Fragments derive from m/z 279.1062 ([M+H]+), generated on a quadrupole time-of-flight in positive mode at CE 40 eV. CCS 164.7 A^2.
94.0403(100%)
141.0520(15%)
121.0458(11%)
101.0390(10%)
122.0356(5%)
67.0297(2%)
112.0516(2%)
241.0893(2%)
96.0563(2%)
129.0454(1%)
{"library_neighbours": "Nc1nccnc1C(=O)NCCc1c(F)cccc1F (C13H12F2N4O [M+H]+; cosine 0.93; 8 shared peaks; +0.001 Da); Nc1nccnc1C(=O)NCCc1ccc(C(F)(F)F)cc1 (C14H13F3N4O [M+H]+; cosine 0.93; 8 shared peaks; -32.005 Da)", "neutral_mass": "278.0979", "candidate_formulas": "C5H14ClF3N8 (+2.6 ppm), C13H12F2N4O (+3.6 ppm), C7H15ClN8O2 (-6.2 ppm); 26 CHNOPSFCl formulas within 10 ppm", "formula": "C13H12F2N4O", "groups": "amide; benzene ring; aryl fluoride", "smiles": "n1ccnc(N)c1C(=O)NCCc1cc(F)cc(F)c1"}
